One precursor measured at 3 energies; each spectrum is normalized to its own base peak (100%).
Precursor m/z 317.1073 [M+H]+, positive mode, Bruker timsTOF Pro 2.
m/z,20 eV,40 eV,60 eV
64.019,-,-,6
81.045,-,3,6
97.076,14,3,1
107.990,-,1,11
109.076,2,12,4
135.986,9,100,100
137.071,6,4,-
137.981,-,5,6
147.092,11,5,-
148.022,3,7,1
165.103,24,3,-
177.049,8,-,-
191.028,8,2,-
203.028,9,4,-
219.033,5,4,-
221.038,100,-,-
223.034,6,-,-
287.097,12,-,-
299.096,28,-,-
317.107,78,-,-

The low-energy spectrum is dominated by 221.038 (C10H9N2O2S+), the high-energy spectrum by 135.986 (C6H2NOS+).
Question: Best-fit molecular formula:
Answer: C15H16N4O2S
Question: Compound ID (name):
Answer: 3-cyano-N-[(2R,3S)-2-(1-ethyl-1H-pyrazol-4-yl)oxolan-3-yl]thiophene-2-carboxamide
Question: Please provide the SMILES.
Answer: CCn1cc(C2OCCC2NC(=O)c2sccc2C#N)cn1
